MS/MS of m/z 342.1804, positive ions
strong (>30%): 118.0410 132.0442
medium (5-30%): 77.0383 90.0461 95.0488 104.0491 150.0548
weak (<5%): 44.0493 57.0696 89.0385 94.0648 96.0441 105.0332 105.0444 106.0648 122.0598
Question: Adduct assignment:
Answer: [M+H]+
Question: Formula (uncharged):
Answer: C19H23N3O3
Question: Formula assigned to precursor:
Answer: C19H24N3O3+
Question: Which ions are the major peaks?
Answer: 150.0548 C8H8NO2+; 132.0442 C8H6NO+; 104.0491 C7H6N+; 96.0441 C5H6NO+; 95.0488 C6H7O+; 90.0461 C7H6+; 77.0383 C6H5+
Question: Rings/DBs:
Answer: 10
Question: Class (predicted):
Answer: N-phenylureas
Question: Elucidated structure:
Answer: CCCCN(Cc1ccc(C(=O)NO)cc1)C(=O)Nc1ccccc1
Question: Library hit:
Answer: Nexturastat A
Question: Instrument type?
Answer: Orbitrap ID-X
Question: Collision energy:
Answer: 60% (normalized)
